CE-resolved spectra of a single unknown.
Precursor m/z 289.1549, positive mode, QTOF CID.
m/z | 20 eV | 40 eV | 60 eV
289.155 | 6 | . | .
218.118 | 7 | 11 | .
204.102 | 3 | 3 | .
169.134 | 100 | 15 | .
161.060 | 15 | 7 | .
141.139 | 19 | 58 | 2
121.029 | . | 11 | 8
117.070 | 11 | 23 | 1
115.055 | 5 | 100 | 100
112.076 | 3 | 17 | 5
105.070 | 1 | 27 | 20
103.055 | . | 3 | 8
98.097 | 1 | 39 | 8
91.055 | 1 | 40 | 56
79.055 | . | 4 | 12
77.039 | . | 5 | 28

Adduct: [M+H]+. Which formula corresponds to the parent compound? C16H20N2O3. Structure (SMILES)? CC1C(=O)N(C)CCN1C(=O)c1ccccc1OC1CC1.
